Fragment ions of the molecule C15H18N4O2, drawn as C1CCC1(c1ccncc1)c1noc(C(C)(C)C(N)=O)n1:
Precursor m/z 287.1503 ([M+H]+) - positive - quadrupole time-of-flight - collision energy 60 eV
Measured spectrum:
LARGE, above 30% of base peak:
131.061
MEDIUM, 5-30%:
104.050 [C7H6N+], 117.058 [C8H7N+], 146.072 [C8H8N3+], 147.056, 200.082 [C11H10N3O+], 214.098 [C12H12N3O+]
SMALL, below 5%:
77.039, 78.034 [C5H4N+], 79.042 [C5H5N+]
